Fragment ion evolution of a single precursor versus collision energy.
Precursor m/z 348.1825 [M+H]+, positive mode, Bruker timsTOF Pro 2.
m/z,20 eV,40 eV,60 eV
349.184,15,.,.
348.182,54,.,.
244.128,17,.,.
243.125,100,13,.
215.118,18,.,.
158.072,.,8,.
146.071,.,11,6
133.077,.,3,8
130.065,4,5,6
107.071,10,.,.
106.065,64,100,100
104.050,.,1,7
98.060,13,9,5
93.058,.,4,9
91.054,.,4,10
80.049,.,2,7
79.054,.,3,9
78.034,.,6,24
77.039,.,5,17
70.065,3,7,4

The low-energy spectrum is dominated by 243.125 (C13H15N4O+), the high-energy spectrum by 106.065 (C7H8N+).
- Formula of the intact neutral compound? C20H21N5O
- Candidate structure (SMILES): CC(c1cccnc1)N(C(=O)Cn1cc(-c2ccccc2)nn1)C1CC1
